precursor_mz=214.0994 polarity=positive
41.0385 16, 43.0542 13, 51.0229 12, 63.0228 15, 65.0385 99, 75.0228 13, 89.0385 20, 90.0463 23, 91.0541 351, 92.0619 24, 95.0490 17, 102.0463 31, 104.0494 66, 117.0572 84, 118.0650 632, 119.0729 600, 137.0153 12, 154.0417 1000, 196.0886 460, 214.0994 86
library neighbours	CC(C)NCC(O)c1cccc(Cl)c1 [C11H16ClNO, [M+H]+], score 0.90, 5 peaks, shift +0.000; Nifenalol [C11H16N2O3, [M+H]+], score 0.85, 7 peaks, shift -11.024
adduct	[M+H]+
formula	C11H16ClNO
fragments	196.0886 C11H15ClN+, 154.0417 C8H9ClN+, 119.0729 C8H9N+, 118.0650 C8H8N+, 117.0572 C8H7N+, 104.0494 C7H6N+, 91.0541 C7H7+, 65.0385 C5H5+
diagnostic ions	91.0541 = benzyl/tropylium
class	Halobenzenes
name	Clorprenaline
smiles	CC(C)NCC(O)c1ccccc1Cl
instrument	Orbitrap ID-X, MSn scans merged into one pseudo-MS2
collision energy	merged NCE 20/30/40/60
